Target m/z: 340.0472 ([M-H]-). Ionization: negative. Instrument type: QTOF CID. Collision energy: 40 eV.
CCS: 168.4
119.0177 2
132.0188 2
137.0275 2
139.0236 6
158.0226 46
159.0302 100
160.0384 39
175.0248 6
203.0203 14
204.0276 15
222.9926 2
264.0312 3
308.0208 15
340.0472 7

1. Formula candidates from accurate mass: C12H14F3NO5S (0.0 ppm), C8H17ClFNO10 (+5.8 ppm), C10H11F4N5O2S (-7.3 ppm), C13H13ClFN5OS (+9.2 ppm); 101 CHNOPSFCl formulas within 10 ppm
2. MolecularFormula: C12H14F3NO5S
3. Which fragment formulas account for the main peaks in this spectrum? 308.0208 C11H9F3NO4S-; 204.0276 C8H5F3NO2-; 160.0384 C7H5F3N-; 158.0226 C7H3F3N-
4. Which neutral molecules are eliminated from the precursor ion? CH4O (methanol) to 308.0208
5. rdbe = 5
6. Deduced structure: C(C)(CS(=O)(=O)Nc1cc(C(=O)O)cc(C(F)(F)F)c1)OC
